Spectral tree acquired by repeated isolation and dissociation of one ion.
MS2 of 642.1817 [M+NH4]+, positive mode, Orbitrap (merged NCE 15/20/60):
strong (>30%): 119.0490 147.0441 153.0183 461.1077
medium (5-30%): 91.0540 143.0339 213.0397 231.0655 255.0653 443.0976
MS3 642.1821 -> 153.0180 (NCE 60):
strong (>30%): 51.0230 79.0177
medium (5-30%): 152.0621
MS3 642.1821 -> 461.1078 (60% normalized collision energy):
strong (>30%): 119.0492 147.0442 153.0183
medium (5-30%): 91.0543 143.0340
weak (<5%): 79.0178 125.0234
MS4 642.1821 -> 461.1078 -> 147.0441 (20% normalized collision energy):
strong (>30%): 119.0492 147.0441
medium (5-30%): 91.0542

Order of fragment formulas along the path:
C31H32NO14+ -(C24H27NO10)-> C7H5O4+
C31H32NO14+ -(C9H11NO3)-> C22H21O11+ -(C13H14O9)-> C9H7O2+
Formula: C31H28O14. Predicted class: Tannins. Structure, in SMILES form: O=C(C=Cc1ccc(O)cc1)OCC1OC(OC(=O)c2cc(O)c(O)c(O)c2)C(OC(=O)C=Cc2ccc(O)cc2)C(O)C1O.
